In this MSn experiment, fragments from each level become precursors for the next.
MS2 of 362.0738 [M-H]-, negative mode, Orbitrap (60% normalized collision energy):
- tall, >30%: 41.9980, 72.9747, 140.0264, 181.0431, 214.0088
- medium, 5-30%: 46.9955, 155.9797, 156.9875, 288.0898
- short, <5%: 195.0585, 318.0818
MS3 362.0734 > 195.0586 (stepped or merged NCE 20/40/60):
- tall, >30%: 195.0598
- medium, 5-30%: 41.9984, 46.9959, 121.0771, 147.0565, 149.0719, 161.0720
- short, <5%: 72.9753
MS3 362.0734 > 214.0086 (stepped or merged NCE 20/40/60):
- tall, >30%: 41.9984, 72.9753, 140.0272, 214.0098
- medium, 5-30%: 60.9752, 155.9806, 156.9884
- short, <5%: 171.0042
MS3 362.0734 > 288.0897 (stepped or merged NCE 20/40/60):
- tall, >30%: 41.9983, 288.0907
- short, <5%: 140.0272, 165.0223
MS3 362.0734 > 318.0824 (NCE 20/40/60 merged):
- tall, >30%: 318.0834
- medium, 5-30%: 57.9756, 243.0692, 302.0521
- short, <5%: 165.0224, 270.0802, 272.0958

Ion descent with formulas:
C17H17ClN3O2S- -(CO2)-> C16H17ClN3S-
{"formula": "C17H18ClN3O2S", "smiles": "Cc1c(Cl)cccc1NC(=O)CSc1nc(=O)[nH]c2c1CCCC2"}
